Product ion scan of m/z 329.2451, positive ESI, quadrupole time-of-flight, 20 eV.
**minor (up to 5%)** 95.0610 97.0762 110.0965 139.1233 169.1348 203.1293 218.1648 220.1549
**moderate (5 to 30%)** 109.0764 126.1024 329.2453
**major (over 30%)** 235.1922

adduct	[M+H]+
formula	C18H28N6
smiles	CCn1ccnc1CN(Cc1c[nH]nc1C)C1CC12CCNCC2
